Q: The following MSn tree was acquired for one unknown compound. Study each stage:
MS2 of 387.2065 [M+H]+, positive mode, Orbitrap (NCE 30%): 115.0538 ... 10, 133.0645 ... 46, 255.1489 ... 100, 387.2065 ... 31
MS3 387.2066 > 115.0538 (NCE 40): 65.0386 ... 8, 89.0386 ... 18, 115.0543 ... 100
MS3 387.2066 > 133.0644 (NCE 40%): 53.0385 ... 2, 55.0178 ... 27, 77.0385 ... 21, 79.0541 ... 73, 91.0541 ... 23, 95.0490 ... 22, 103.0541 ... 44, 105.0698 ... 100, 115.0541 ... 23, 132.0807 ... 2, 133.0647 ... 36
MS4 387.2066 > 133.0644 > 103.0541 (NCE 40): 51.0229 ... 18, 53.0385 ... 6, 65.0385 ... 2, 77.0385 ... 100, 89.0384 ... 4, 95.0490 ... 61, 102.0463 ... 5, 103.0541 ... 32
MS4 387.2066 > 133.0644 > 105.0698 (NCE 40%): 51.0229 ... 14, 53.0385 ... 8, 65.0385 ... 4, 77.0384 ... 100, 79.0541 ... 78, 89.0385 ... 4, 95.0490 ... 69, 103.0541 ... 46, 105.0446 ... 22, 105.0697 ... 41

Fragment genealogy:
C25H27N2O2+ -(C16H20N2O2)-> C9H7+
C25H27N2O2+ -(C16H18N2O)-> C9H9O+ -(CH2O)-> C8H7+
C25H27N2O2+ -(C16H18N2O)-> C9H9O+ -(CO)-> C8H9+
- From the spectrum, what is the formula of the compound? C25H26N2O2
- SMILES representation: CCC(CC)(C1=NC2c3ccccc3CC2O1)C1=NC2c3ccccc3CC2O1
